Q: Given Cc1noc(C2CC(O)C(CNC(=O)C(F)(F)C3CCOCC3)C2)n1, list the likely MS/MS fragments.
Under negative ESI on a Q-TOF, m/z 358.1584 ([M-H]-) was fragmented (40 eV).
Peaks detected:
mz,intensity,formula
95.0514,528,
108.0454,394,C6H6NO-
128.0522,695,C6H7FNO-
139.0513,371,C6H7N2O2-
149.0710,117,C8H9N2O-
158.0623,523,C7H9FNO2-
178.0689,999,C7H10F2NO2-
273.1112,139,
288.1341,189,C15H18N3O3-
308.1421,328,C15H19FN3O3-
338.1523,116,C16H21FN3O4-
358.1590,513,C16H22F2N3O4-
CCS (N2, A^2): 188.1
